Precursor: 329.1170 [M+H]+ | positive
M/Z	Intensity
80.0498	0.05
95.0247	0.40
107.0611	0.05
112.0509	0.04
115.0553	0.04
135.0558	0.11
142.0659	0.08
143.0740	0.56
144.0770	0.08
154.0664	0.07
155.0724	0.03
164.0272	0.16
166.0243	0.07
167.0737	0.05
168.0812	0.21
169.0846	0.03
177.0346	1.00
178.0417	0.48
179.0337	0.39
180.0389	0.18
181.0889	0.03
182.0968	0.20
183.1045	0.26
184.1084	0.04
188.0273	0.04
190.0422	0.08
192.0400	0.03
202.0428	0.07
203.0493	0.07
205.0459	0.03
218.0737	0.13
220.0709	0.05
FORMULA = C17H17ClN4O
GROUPS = amide, benzene ring, indole, pyrazole, aryl chloride
SMILES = O=C(NCCc1c[nH]c2ccc(Cl)cc12)c1ccnn1C1CC1
INSTRUMENT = Bruker timsTOF Pro 2
COLLISION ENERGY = 40 eV
CCS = 171.3
